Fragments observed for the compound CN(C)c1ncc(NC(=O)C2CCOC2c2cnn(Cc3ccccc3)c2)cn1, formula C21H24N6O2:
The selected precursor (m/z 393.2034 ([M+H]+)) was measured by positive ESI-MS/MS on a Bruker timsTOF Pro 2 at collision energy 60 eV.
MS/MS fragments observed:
Abundant: 91.0547 [C7H7+] / 122.0353 [C5H4N3O+] / 150.0542 [C8H8NO2+] / 163.0622 [C7H7N4O+] / 165.0778 [C7H9N4O+]. Less abundant: 149.0461 [C6H5N4O+]. Low abundance: 121.0276 / 135.0434.
CCS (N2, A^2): 195.0
